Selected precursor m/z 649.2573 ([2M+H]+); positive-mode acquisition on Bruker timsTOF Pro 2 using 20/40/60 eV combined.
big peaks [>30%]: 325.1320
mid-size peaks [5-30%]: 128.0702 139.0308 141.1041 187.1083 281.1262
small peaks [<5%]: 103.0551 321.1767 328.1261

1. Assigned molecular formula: C16H21ClN2O3
2. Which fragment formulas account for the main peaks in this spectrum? 325.1320 C16H22ClN2O3+, 187.1083 C8H15N2O3+, 139.0308 C8H8Cl+
3. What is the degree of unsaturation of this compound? 7
4. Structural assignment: CN(C(=O)CN1CCCC1C(=O)O)C(C)c1ccc(Cl)cc1
